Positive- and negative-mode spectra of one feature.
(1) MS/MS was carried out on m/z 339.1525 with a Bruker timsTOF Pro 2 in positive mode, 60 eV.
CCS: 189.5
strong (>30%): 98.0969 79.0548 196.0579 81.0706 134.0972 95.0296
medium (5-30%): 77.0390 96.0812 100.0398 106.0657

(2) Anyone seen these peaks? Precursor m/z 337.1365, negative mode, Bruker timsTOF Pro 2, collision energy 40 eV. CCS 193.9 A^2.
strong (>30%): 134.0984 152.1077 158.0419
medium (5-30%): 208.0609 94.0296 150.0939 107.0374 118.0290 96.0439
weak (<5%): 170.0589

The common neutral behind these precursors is 338.1452 from 339.1525 as [M+H]+, 338.1438 from 337.1365 as [M-H]-.
1. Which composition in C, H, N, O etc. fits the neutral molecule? C17H20F2N2O3
2. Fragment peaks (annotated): from the [M+H]+ precursor, 196.0579 C10H8F2NO+; 98.0969 C6H12N+; 96.0812 C6H10N+; 95.0296 C6H4F+; 77.0390 C6H5+
3. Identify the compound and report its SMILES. CC(C)(C)c1cnc(CCC(=O)Nc2ccc(OC(F)F)cc2)o1
